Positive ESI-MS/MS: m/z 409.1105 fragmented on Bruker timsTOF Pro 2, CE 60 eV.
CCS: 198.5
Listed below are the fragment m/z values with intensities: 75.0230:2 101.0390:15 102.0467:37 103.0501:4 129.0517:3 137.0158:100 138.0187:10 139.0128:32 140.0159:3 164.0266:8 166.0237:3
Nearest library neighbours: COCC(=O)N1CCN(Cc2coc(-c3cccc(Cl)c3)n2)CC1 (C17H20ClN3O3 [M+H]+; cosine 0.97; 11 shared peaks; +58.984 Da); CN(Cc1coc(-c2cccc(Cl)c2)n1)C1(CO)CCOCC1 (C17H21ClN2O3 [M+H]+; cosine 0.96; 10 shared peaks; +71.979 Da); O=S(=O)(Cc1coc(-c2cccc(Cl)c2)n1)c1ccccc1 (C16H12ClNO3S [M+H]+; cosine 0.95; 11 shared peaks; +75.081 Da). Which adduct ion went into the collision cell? [M+H]+. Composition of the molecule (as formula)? C18H21ClN4O3S. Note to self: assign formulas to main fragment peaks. 164.0266 C9H7ClN+. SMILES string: CCN(C)S(=O)(=O)c1c(C)nn(Cc2coc(-c3ccc(Cl)cc3)n2)c1C.
